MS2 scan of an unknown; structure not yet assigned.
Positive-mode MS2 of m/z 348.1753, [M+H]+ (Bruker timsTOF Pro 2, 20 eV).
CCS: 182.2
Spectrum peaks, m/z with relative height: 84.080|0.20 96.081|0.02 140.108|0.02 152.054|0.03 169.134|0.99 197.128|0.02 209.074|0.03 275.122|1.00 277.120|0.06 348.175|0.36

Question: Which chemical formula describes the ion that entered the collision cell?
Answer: C18H26N3O2S+
Question: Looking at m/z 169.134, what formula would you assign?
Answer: C9H17N2O+
Question: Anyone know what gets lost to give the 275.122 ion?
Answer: C3H7NO
Question: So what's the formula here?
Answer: C18H25N3O2S
Question: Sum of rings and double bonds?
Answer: 8
Question: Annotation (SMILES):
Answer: CCNC(=O)C1(NCC(=O)N2CCSc3ccccc32)CCCC1
